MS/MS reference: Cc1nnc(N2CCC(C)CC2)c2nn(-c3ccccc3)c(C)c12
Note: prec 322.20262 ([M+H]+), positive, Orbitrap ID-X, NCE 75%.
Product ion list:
abundant, >30%: 55.05410	118.06496	143.07285	156.08063	208.08713	223.09795	225.11359	240.12450	252.12453	322.20300
less abundant, 5-30%: 42.03378	56.04935	95.04892	154.06499	184.08696	196.08672
